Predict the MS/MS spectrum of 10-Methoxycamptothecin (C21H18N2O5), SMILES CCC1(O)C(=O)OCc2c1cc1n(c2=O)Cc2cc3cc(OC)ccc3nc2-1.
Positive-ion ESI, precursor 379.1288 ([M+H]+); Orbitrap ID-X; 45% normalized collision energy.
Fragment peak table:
ion 335.1393: 100 (C20H19N2O3+), ion 279.1133: 27 (C17H15N2O2+), ion 250.1102: 15 (C16H14N2O+), ion 278.1054: 14 (C17H14N2O2+), ion 379.1291: 12 (C21H19N2O5+), ion 307.1445: 10 (C19H19N2O2+), ion 198.0788: 9, ion 251.1180: 6 (C16H15N2O+), ion 57.0333: 5 (C3H5O+), ion 276.0897: 4 (C17H12N2O2+), ion 350.0897: 4 (C19H14N2O5+), ion 292.1212: 4 (C18H16N2O2+), ion 320.1159: 3 (C19H16N2O3+), ion 211.0866: 2, ion 289.1335: 2 (C19H17N2O+), ion 333.1238: 2 (C20H17N2O3+)
